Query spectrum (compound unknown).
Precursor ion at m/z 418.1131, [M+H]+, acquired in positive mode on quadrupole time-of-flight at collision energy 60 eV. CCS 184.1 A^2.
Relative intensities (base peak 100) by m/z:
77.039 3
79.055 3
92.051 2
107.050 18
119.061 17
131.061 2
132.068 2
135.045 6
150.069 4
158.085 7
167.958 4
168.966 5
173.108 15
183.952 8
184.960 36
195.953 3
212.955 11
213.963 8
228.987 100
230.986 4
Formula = C20H24BrN3O2
Smiles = COc1cc(Br)c(CNC(c2nc3ccccc3[nH]2)C(C)C)cc1OC
